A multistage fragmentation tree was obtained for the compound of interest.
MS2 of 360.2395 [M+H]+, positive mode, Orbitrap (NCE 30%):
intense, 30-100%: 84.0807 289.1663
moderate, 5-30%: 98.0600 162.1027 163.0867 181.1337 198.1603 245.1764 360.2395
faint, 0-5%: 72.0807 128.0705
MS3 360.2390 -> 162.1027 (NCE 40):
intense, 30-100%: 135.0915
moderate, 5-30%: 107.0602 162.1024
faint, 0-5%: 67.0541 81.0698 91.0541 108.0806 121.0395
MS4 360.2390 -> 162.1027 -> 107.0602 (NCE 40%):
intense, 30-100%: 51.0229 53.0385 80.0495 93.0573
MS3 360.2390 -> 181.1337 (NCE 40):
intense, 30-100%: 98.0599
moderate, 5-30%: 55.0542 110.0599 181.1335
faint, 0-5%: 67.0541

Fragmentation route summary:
C19H30N5O2+ -(C10H18N2O2)-> C9H12N3+ -(C3H5N)-> C6H7N2+
C19H30N5O2+ -(C9H13N3O)-> C10H17N2O+
- Identify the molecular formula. C19H29N5O2
- Connectivity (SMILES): O=C(N1CCCC1)N1CCCC(NC(=O)Cc2n[nH]c3c2CCCC3)C1
